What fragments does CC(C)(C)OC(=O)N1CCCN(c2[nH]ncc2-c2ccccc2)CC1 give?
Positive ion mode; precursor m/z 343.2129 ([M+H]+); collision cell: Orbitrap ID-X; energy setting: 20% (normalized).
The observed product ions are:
#1 peak_mz 72.0802 intensity 11
#2 peak_mz 181.0965 intensity 8
#3 peak_mz 181.1331 intensity 15
#4 peak_mz 243.1621 intensity 12
#5 peak_mz 287.1523 intensity 5
#6 peak_mz 343.2128 intensity 100
